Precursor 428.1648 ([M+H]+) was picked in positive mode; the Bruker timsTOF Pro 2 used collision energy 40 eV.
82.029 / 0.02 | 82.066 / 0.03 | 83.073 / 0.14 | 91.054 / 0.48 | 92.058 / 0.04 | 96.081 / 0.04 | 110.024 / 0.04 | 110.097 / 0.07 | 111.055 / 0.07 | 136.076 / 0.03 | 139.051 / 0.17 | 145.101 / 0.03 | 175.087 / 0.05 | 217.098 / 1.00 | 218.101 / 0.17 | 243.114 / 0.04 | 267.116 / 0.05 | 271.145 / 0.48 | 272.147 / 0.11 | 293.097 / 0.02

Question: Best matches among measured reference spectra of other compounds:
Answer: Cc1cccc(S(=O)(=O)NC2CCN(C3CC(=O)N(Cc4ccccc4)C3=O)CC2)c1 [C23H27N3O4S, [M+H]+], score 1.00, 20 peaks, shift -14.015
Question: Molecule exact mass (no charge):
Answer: 427.1566
Question: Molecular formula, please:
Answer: C22H25N3O4S
Question: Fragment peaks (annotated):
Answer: 271.145 C16H19N2O2+; 217.098 C12H13N2O2+; 139.051 C6H7N2O2+; 91.054 C7H7+; 83.073 C5H9N+
Question: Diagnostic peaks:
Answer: 91.054 = benzyl/tropylium
Question: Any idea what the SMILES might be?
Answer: O=C1CC(N2CCC(NS(=O)(=O)c3ccccc3)CC2)C(=O)N1Cc1ccccc1
Question: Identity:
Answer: N-[1-(1-benzyl-2,5-dioxopyrrolidin-3-yl)piperidin-4-yl]benzenesulfonamide
